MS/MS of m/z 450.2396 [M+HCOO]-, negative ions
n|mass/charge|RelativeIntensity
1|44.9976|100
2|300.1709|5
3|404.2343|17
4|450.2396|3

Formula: C25H31N3O2
Fragments: 404.2343 C25H30N3O2-; 300.1709 C17H22N3O2-
Smiles: c1ccc(CCN2CC(C(=O)NC3CCN(Cc4ccccc4)CC3)CC2=O)cc1
Name: N-(1-BENZYLPIPERIDIN-4-YL)-5-OXO-1-(2-PHENYLETHYL)PYRROLIDINE-3-CARBOXAMIDE
Instrument: Orbitrap ID-X
Collision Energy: 15% (normalized)
